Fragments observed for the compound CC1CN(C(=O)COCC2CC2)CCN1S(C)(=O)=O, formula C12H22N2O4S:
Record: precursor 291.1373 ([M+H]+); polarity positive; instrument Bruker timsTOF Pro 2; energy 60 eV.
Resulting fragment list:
69.0447  2
70.0652  14 <C4H8N+>
71.0620  2
78.9859  2 <CH3O2S+>
83.0588  3
84.0815  14 <C5H10N+>
85.0763  100
97.0766  13 <C5H9N2+>
99.0914  4 <C5H11N2+>
101.1074  15 <C5H13N2+>
111.0923  7 <C6H11N2+>
122.0268  6 <C3H8NO2S+>
CCS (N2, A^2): 159.6
